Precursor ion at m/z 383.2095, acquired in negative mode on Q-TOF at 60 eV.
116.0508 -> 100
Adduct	[M+HCOO]-
Candidate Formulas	C17H35FOS2 (-0.1 ppm), C20H26N4O (+1.9 ppm), C20H34S2 (+3.3 ppm), C17H36ClO2P (-8.4 ppm); 25 CHNOPSFCl formulas within 10 ppm
Formula	C20H26N4O
Smiles	O=C(NCc1cc2ccccc2[nH]1)N1CC2CN3CCCCC3C2C1
Name	N-[(1H-indol-2-yl)methyl]-decahydro-1H-pyrrolo[3,4-a]indolizine-2-carboxamide
